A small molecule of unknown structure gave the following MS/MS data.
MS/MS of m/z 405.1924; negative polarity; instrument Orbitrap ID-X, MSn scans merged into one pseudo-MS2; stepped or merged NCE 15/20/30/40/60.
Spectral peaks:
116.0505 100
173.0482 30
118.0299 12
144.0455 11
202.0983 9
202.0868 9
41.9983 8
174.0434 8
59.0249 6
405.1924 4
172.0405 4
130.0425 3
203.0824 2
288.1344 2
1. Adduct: [M-H]-
2. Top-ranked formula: C23H26N4O3
3. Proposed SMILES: CCOc1ccc(N2CC(NC(=O)NCCn3ccc4ccccc43)CC2=O)cc1
